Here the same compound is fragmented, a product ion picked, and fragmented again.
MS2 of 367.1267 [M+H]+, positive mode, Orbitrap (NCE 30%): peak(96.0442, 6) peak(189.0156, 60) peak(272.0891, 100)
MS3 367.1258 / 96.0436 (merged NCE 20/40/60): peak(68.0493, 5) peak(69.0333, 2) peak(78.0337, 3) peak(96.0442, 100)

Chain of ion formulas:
C18H18F3N2O3+, minus C13H12F3NO2 gives C5H6NO+
Deduce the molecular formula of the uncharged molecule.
C18H17F3N2O3
Inferred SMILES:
O=C(c1ccc(OC(F)(F)F)cc1)N1CCCC(Oc2ccncc2)C1
